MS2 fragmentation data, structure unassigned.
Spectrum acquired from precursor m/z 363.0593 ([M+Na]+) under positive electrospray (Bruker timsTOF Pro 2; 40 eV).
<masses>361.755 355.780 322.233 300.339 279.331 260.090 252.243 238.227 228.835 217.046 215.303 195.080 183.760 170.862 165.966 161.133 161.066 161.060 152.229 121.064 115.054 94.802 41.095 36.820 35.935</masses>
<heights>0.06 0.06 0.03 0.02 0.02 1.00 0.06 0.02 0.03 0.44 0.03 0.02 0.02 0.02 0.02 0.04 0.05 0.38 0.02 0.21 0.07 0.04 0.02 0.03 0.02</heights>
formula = C15H14F2N2O3S
smiles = NS(=O)(=O)CCNC(=O)c1ccc(-c2ccc(F)cc2)cc1F
